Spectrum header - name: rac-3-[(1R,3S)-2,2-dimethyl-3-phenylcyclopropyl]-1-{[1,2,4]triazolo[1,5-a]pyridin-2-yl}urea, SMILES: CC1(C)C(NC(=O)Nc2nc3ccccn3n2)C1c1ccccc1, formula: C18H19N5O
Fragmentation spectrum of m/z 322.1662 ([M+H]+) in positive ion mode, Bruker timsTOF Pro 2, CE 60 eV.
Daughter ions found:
78.0345 (4), 91.0550 (58), 93.0452 (7), 103.0553 (8), 105.0706 (12), 115.0553 (20), 117.0709 (16), 118.0410 (3), 119.0245 (4), 119.0489 (4), 128.0631 (7), 129.0709 (9), 130.0781 (9), 133.0520 (4), 135.0677 (23), 161.0469 (100).
